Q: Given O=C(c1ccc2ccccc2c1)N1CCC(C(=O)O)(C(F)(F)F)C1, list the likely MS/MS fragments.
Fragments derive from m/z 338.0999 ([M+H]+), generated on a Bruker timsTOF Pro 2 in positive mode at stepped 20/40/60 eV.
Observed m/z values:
338.101 79 C17H15F3NO3+
210.038 5 C7H7F3NO3+
155.050 100
146.042 7
138.053 3 C5H7F3N+
127.055 81 C10H7+
CCS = 173.0
